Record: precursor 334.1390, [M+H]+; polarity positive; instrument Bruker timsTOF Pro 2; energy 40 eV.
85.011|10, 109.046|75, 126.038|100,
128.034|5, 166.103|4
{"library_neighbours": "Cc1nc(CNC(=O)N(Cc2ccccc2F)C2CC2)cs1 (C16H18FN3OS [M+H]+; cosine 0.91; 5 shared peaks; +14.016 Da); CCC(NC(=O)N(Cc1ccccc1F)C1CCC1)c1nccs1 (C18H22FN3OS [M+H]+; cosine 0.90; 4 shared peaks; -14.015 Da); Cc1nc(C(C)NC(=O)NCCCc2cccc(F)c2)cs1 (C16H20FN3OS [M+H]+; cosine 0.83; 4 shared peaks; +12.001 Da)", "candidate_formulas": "C17H20FN3OS (+1.8 ppm), C16H19N3O5 (-2.2 ppm), C10H21F2N3O7 (-9.1 ppm); 53 CHNOPSFCl formulas within 10 ppm", "formula": "C17H20FN3OS", "precursor_ion": "C17H21FN3OS+", "fragments": "166.103 C10H13FN+, 109.046 C7H6F+", "smiles": "s1cc(C(C)NC(=O)N(Cc2ccccc2F)C2CC2)nc1C"}
